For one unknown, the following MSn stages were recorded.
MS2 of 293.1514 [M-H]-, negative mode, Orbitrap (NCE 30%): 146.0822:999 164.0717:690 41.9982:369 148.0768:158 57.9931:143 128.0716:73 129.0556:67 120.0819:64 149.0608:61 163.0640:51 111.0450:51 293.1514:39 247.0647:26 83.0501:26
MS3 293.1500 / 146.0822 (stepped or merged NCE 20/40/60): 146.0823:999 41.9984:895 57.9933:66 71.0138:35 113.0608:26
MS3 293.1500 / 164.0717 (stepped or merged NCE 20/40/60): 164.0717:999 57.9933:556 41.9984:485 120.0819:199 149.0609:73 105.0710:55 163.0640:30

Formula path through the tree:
C15H21N2O4-, minus C9H9NO gives C6H12NO3-
C15H21N2O4-, minus C6H11NO2 gives C9H10NO2-
formula: C15H22N2O4
class: Benzoic acids and derivatives
smiles: Cc1cc(C)cc(C(=O)NOCCCCCC(=O)NO)c1
